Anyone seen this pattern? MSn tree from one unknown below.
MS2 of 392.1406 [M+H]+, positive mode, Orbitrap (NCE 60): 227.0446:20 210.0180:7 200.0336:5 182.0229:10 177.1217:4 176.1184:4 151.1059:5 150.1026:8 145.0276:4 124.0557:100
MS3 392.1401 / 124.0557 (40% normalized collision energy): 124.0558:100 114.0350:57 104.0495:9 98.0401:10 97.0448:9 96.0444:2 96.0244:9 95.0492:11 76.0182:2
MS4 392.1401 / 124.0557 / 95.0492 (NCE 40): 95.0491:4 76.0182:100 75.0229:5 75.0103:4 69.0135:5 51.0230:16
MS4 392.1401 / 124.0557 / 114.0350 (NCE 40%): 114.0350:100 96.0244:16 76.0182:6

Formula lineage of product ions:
C17H20ClFN7O+, minus C10H13ClN6O gives C7H7FN+
{"formula": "C17H19ClFN7O", "smiles": "c1cc(F)cnc1C(C)Nc1ncc(Cl)c(Nc2cc(OC(C)C)n[nH]2)n1", "name": "AZ-23"}
